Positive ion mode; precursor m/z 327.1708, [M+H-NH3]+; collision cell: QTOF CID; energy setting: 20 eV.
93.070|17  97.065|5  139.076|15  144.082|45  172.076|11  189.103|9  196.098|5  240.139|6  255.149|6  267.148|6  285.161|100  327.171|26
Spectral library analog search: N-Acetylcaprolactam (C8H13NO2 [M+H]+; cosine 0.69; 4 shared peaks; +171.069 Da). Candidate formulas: C19H25N3O3 (+1.4 ppm), C16H32ClF2NS (-3.3 ppm), C11H30ClN7OS (-5.9 ppm), C14H23F2N7O (-9.2 ppm); 39 CHNOPSFCl formulas within 10 ppm. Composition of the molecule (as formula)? C19H25N3O3. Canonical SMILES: Cc1cn(CC(=O)NC(CC(N)=O)C2CCOCC2)c2ccccc12.
